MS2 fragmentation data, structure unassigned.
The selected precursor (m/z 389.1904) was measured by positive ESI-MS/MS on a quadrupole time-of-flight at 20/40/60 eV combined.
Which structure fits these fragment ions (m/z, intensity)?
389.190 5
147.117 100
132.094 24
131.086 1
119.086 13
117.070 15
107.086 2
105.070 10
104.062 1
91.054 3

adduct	[M+H]+
formula	C21H28N2O3S
smiles	Cc1ccc(S(C)(=O)=O)cc1NC(=O)CNCc1ccc(C(C)(C)C)cc1
